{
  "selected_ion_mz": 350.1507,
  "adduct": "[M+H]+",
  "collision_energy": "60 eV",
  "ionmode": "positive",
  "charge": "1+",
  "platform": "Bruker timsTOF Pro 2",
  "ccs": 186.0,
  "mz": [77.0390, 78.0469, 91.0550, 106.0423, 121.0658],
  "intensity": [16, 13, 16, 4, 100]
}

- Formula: C20H19N3O3
- What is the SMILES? O1CC(C(=O)Nc2ccn(Cc3ccc(OC)cc3)n2)c2ccccc21
